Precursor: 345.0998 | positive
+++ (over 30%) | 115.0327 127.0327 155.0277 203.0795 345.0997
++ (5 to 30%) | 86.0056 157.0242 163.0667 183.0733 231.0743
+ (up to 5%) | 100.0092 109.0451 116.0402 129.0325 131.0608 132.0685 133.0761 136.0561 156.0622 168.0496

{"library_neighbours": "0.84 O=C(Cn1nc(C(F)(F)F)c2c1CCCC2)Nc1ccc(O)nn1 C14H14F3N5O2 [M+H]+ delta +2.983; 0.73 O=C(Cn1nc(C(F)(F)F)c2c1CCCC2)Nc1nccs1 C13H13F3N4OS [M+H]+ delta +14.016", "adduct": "[M+H]+", "formula": "C14H15F3N4OS", "groups": "amide; pyrazole; thiazole; trifluoromethyl", "name": "N-methyl-N-(1,3-thiazol-2-yl)-2-[3-(trifluoromethyl)-4,5,6,7-tetrahydro-1H-indazol-1-yl]acetamide", "smiles": "CN(C(=O)Cn1nc(C(F)(F)F)c2c1CCCC2)c1nccs1", "instrument": "Bruker timsTOF Pro 2", "collision_energy": "20/40/60 eV combined", "ccs": "169.1"}
